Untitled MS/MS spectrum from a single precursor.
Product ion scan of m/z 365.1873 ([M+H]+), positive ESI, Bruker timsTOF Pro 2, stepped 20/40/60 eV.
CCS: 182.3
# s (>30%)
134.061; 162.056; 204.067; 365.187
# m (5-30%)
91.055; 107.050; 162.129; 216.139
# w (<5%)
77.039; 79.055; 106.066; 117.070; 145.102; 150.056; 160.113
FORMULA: C22H24N2O3
SMILES: O=C1COc2ccccc2N1CCC(=O)N1CCCC1Cc1ccccc1
